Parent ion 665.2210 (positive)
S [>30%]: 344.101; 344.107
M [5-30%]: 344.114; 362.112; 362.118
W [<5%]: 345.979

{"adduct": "[2M+Na]+", "formula": "C15H19N3O3S", "instrument": "Bruker timsTOF Pro 2", "collision_energy": "stepped 20/40/60 eV", "ccs": "262.3"}
